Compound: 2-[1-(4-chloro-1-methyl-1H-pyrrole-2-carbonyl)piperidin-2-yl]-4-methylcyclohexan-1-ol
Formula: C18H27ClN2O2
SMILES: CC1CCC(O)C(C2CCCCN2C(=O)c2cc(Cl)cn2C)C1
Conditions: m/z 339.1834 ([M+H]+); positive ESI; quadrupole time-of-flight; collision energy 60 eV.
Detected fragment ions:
over 30%	142.0060 [C6H5ClNO+]
5 to 30%	78.0346 [C5H4N+],87.0002,114.0110 [C5H5ClN+]
Ion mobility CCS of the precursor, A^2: 179.6
